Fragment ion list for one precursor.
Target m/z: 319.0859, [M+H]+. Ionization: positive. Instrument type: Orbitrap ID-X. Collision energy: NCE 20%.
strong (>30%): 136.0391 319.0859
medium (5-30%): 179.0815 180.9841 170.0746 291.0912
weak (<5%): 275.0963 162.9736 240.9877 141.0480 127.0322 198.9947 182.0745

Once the [M+H]+ adduct is accounted for, M = 319.0859 - 1.0073 = 318.0786 Da.
37 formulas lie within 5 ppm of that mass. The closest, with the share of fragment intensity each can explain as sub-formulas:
C14H14N4O3S -0.1 ppm, 92%
C13H16ClFN2O4 +1.1 ppm, 92%
C12H16FN2O5P +1.7 ppm, 92%
C11H15FN4O4S -3.7 ppm, 91%
Fragment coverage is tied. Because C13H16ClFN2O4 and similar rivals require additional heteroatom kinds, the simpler C14H14N4O3S is chosen (-0.1 ppm; RDBE 10).
Diagnostic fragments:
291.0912 C13H15N4O2S+, loss of carbon monoxide (CO)
275.0963 C13H15N4OS+, loss of CO2
179.0815 C9H11N2O2+, loss of C5H4N2OS
136.0391 C7H6NO2+, loss of C7H9N3OS
Hit: 4-(2-methoxypyridine-3-carbonyl)-1-(1,3-thiazol-2-yl)piperazin-2-one, C14H14N4O3S, O=C(c1cccnc1OC)N1CCN(c2nccs2)C(=O)C1
